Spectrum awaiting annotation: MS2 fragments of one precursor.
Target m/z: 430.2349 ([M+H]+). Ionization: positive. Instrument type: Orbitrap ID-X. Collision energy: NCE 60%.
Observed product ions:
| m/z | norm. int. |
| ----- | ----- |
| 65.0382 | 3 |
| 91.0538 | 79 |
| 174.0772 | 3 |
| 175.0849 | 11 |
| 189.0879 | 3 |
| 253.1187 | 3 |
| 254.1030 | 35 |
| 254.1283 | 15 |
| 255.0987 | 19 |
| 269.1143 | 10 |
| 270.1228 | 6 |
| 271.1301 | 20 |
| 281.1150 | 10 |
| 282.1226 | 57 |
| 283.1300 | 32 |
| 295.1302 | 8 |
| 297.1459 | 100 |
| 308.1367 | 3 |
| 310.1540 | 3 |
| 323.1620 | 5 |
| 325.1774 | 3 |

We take [M+H]+, so the intact neutral weighs 430.2349 - 1.0073 = 429.2276 Da.
Mass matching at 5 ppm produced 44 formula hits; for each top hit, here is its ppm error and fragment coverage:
C24H27N7O -0.2 ppm, 100%
C21H36NO6P -0.9 ppm, 95%
C22H36ClNO5 -1.3 ppm, 95%
C21H28FN7O2 -2.9 ppm, 100%
C23H31N3O5 +2.9 ppm, 97%
Candidate C24H27N7O preferred (-0.2 ppm, RDBE 15); candidates such as C21H28FN7O2 achieve the same coverage only with more heteroatom kinds.
Annotated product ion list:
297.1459 C15H17N6O+, loss of C9H11N
283.1300 C14H15N6O+, loss of C10H13N
282.1226 C14H14N6O+, loss of C10H14N
271.1301 C13H15N6O+, loss of C11H13N
255.0987 C12H11N6O+, loss of C12H17N
254.1030 C13H12N5O+, loss of C11H16N2
91.0538 C7H7+, loss of C17H21N7O; benzyl/tropylium
Annotation: COc1ccc(Nc2nc(N3CCN(Cc4ccccc4)CC3)nc3c2cnn3C)cc1, C24H27N7O
